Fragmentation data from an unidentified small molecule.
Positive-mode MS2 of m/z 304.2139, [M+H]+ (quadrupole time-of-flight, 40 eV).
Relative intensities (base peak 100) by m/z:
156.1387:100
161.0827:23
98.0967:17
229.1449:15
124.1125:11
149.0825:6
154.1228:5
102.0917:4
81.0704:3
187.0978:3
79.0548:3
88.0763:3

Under [M+H]+, neutral M equals 304.2139 - 1.0073 = 303.2066 Da.
formula_candidates=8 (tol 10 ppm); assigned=C16H25N5O; error=+2.4 ppm; rdbe=7
Assign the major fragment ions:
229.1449 C13H17N4+, loss of C3H9NO
161.0827 C8H9N4+, loss of C8H17NO
156.1387 C9H18NO+, loss of C7H8N4
124.1125 C8H14N+, loss of C8H12N4O
98.0967 C6H12N+, loss of C10H14N4O
Parts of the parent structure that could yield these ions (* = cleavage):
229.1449 *CCC(CC*)CNc1nnc(C)c(C)c1C#N
161.0827 *CNc1nnc(C)c(C)c1C#N
156.1387 *CC1CCN(CCOC)CC1
124.1125 *CCN1CCC(C*)CC1
Answer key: 3-({[1-(2-methoxyethyl)piperidin-4-yl]methyl}amino)-5,6-dimethylpyridazine-4-carbonitrile (C16H25N5O); SMILES COCCN1CCC(CNc2nnc(C)c(C)c2C#N)CC1
